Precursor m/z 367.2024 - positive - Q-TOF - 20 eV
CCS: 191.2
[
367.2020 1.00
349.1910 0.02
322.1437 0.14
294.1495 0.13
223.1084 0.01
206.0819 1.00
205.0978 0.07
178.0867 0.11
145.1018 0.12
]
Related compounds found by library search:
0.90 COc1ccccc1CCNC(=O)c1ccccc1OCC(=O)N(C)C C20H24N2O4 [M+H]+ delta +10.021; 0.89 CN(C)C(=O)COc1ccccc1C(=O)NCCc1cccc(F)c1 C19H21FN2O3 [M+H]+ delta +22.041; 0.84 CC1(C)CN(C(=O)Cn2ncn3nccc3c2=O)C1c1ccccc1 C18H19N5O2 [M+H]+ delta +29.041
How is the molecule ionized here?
[M+H]+
What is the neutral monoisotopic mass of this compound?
366.1943
Formulas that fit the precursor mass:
C22H26N2O3 (+2.1 ppm), C12H24F2N8O3 (+3.2 ppm), C27H26O (-8.9 ppm), C19H28ClFN4 (-9.6 ppm); 52 CHNOPSFCl formulas within 10 ppm
Which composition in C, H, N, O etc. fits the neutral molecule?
C22H26N2O3
Ion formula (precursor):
C22H27N2O3+
Exercise: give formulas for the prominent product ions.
322.1437 C20H20NO3+; 294.1495 C19H20NO2+; 206.0819 C11H12NO3+
Please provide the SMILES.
CN(C)C(=O)COc1ccccc1C(=O)NCC1CCCc2ccccc21
What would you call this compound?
2-[(dimethylcarbamoyl)methoxy]-N-[(1,2,3,4-tetrahydronaphthalen-1-yl)methyl]benzamide
